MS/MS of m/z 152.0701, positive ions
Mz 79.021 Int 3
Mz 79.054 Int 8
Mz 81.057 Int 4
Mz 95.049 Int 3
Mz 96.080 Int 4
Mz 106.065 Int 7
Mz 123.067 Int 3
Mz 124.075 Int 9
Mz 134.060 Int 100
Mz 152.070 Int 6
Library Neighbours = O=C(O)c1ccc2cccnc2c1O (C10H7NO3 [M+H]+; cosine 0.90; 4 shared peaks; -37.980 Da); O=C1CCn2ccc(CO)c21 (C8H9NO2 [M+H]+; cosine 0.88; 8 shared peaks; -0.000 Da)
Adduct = [M+H-H2O]+
Candidate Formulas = C6H13F2NS (-1.7 ppm), C8H11NO3 (-3.0 ppm)
Formula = C8H11NO3
Neutral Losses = H2O (water) to 134.060, CO (carbon monoxide) to 124.075
Class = Pyridines and derivatives / Pyridoxines
Np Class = Alkaloids / Nicotinic acid alkaloids / Pyridine alkaloids
Groups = alcohol, pyridine
Name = pyridoxine
Smiles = Cc1ncc(CO)c(CO)c1O
Instrument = Orbitrap ID-X
Collision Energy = 30% (normalized)
